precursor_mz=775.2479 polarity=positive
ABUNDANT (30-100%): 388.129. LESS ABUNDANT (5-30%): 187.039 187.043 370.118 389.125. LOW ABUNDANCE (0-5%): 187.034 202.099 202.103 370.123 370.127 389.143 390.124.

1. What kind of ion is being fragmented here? [2M+H]+
2. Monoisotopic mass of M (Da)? 387.1219
3. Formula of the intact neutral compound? C22H17N3O4
4. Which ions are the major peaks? 388.129 C22H18N3O4+; 370.118 C22H16N3O3+; 187.039 C11H7O3+
5. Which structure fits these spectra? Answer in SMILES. Cc1cc(=O)[nH]c(-c2cccc(NC(=O)c3c(C)c4ccccc4oc3=O)c2)n1
6. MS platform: Bruker timsTOF Pro 2
7. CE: 40 eV
8. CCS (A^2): 270.2
